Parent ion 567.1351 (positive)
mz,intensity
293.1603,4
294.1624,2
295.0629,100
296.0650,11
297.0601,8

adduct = [2M+Na]+
formula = C12H14ClFN2O2
instrument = Bruker timsTOF Pro 2
collision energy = 20/40/60 eV combined
ccs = 225.0
